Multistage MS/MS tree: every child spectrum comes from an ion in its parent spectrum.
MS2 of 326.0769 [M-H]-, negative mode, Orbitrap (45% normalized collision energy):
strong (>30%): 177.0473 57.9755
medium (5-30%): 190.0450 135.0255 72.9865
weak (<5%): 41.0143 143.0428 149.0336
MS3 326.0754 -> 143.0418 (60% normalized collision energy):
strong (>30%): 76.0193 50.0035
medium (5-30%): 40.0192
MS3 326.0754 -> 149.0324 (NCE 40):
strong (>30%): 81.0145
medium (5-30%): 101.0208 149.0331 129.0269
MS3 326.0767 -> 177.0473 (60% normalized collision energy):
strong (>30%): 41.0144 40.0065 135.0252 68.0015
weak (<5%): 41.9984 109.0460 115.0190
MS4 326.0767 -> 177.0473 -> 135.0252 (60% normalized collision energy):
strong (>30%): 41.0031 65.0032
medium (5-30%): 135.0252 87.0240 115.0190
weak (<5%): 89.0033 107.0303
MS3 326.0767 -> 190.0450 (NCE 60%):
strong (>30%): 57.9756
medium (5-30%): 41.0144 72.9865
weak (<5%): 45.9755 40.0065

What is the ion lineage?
C17H13FN3OS- -(C8H5FO)-> C9H8N3S-
Which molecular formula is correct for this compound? C17H14FN3OS. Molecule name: 2-(4-fluorophenyl)-N-[5-(2-methylphenyl)-1,3,4-thiadiazol-2-yl]acetamide. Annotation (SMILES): Cc1ccccc1-c1nnc(NC(=O)Cc2ccc(F)cc2)s1.
